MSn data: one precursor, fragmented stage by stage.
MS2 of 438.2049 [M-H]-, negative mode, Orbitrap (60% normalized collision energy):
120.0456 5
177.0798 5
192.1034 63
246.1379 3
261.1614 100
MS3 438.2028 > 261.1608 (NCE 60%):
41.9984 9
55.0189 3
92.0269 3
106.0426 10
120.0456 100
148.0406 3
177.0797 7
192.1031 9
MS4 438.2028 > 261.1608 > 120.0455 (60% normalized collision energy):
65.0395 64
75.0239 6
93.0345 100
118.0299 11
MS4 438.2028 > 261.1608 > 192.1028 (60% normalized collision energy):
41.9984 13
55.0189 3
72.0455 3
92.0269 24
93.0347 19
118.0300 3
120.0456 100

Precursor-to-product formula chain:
C24H28N3O5- -(C9H7NO3)-> C15H21N2O2- -(C8H15NO)-> C7H6NO-
C24H28N3O5- -(C9H7NO3)-> C15H21N2O2- -(C4H7N)-> C11H14NO2-
Candidate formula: C24H29N3O5
What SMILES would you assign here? COc1cccc(CNC(=O)C2(C)CCCN(C(=O)Nc3ccc4c(c3)OCCO4)C2)c1
State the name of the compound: N1-(2,3-DIHYDRO-1,4-BENZODIOXIN-6-YL)-N3-[(3-METHOXYPHENYL)METHYL]-3-METHYLPIPERIDINE-1,3-DICARBOXAMIDE
